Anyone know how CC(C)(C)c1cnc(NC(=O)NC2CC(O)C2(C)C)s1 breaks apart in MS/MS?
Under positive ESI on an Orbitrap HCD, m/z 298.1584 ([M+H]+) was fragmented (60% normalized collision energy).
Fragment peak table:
# ProductMz,Int.
57.070,63
81.070,33
101.017,198
127.033,29
141.048,79
142.056,458
157.079,999
183.059,53
